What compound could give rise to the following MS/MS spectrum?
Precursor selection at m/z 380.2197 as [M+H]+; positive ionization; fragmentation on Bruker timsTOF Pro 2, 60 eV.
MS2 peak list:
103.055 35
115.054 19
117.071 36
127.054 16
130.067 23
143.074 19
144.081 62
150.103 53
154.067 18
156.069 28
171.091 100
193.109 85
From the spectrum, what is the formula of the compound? C20H25N7O
SMILES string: CC(NC(=O)N1CCC(c2nncn2C)CC1)c1ccc(-n2cccn2)cc1
